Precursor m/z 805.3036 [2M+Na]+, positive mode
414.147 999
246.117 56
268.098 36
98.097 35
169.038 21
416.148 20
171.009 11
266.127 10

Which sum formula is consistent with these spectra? C19H25N3O4S. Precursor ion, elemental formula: C38H50N6NaO8S2+. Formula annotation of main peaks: 268.098 C11H19NNaO3S+; 98.097 C6H12N+. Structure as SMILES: CCCS(=O)(=O)CC(=O)N1CCCCCC1c1noc(-c2ccccc2)n1. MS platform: Bruker timsTOF Pro 2. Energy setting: 60 eV. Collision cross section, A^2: 272.5.
